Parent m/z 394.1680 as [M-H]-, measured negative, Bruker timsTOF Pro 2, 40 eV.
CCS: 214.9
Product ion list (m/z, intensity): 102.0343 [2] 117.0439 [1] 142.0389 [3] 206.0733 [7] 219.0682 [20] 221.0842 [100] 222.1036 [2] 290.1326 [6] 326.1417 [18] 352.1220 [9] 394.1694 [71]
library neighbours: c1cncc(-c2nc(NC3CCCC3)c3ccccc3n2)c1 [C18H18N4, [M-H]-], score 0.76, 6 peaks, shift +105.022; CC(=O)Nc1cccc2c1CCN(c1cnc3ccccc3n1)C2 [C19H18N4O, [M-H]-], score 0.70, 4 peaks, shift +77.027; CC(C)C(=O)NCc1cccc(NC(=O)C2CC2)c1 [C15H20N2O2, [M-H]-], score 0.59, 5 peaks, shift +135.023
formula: C24H21N5O
precursor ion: C24H20N5O-
rdbe: 17
name: N-[3-({[2-(pyridin-4-yl)quinazolin-4-yl]amino}methyl)phenyl]cyclopropanecarboxamide
smiles: O=C(Nc1cccc(CNc2nc(-c3ccncc3)nc3ccccc23)c1)C1CC1
